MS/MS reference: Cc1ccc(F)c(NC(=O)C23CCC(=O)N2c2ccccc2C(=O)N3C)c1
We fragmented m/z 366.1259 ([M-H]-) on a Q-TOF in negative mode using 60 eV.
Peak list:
strong (>30%): 124.057 [C7H7FN-]
medium (5-30%): 102.034 [C7H4N-] 103.042 104.050 [C7H6N-] 132.046 [C8H6NO-] 144.033 [C8H4N2O-] 183.056 [C11H7N2O-] 198.043 [C11H6N2O2-]
